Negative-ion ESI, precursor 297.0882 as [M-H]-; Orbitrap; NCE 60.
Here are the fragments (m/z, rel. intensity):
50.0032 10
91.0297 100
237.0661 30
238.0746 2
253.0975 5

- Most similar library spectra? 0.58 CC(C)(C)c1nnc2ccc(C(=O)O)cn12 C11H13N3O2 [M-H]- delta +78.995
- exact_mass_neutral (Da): 298.0954
- Give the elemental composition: C16H14N2O4
- Fragment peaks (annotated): 253.0975 C15H13N2O2-; 237.0661 C14H9N2O2-
- Which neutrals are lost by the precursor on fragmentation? CO2 (carbon dioxide) to 253.0975
- Into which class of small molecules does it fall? Benzopyrans / 1-benzopyrans
- What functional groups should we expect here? carboxylic acid; benzene ring; pyridine
- Proposed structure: CC(C)c1ccc2oc3nc(N)c(C(=O)O)cc3c(=O)c2c1
- What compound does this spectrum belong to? amlexanox
